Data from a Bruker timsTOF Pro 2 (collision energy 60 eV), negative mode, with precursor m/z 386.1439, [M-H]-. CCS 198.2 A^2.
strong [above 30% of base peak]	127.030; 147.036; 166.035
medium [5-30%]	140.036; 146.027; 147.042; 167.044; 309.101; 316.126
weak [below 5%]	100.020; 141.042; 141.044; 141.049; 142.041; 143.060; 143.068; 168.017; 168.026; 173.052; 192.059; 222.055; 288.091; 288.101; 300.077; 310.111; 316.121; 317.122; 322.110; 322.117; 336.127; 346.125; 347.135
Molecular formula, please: C19H19F2N5O2. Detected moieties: amide; benzene ring; pyridine; morpholine; imidazole. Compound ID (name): 2-(difluoromethyl)-N-{[6-(morpholin-4-yl)pyridin-2-yl]methyl}-1H-1,3-benzodiazole-5-carboxamide. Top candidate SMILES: O=C(NCc1cccc(N2CCOCC2)n1)c1ccc2[nH]c(C(F)F)nc2c1.
